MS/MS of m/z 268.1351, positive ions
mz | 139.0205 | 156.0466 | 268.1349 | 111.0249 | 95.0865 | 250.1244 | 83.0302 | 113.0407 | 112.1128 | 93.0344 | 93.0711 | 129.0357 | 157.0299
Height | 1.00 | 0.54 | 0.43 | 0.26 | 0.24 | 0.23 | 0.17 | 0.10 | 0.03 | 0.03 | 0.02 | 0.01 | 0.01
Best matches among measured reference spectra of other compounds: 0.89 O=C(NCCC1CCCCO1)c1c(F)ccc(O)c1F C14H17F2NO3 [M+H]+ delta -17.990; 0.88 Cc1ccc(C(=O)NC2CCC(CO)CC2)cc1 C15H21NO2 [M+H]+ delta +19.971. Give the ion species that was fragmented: [M+H]+. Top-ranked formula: C14H18FNO3. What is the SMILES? O=C(NC1CCCCC1CO)c1ccc(F)c(O)c1. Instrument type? Bruker timsTOF Pro 2. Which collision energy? 20/40/60 eV combined. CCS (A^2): 161.0.
